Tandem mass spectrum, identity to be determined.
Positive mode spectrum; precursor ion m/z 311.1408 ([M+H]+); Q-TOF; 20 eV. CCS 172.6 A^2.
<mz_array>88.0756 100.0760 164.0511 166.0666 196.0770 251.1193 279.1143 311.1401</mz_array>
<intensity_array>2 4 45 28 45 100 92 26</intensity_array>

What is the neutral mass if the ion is [M+H]+? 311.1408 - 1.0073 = 310.1335 Da.
formula_candidates=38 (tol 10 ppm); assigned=C15H19FN2O4; error=+2.1 ppm; rdbe=7
How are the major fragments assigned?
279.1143 C14H16FN2O3+, loss of methanol (CH4O)
251.1193 C13H16FN2O2+, loss of C2H4O2
196.0770 C10H11FNO2+, loss of C5H9NO2
166.0666 C9H9FNO+, loss of C6H11NO3
164.0511 C9H7FNO+, loss of C6H13NO3
100.0760 C5H10NO+, loss of C10H10FNO3; methylene-morpholinium
Here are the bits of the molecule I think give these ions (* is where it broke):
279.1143 *C(=O)c1cc(F)c(C)c(NCC(=O)N2CCOCC2)c1
251.1193 *c1cc(F)c(C)c(NCC(=O)N2CCOCC2)c1
196.0770 *CNc1cc(C(=O)OC)cc(F)c1C
Answer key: methyl 3-fluoro-4-methyl-5-{[2-(morpholin-4-yl)-2-oxoethyl]amino}benzoate (C15H19FN2O4); SMILES COC(=O)c1cc(F)c(C)c(NCC(=O)N2CCOCC2)c1
